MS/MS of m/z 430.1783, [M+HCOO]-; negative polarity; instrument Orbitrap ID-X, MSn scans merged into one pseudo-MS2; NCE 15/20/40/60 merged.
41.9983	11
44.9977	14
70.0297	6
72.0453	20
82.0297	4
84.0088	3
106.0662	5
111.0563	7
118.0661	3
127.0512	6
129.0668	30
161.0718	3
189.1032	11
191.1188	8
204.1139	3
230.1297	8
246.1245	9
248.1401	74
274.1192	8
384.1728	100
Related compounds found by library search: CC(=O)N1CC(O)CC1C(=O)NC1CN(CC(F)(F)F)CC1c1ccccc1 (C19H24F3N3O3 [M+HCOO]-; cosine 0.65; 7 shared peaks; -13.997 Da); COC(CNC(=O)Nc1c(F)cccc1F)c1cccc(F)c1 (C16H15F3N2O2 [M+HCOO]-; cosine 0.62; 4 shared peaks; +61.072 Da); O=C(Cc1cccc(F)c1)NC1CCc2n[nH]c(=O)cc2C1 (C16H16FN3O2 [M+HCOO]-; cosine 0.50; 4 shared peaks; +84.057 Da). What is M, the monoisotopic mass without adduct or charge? 385.1802. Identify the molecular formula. C21H24FN3O3. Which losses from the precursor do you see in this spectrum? CH2O2 (formic acid from the adduct) to 384.1728. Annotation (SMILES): CCc1cnccc1CNC(=O)C1CC(O)CN1C(=O)Cc1ccccc1F.
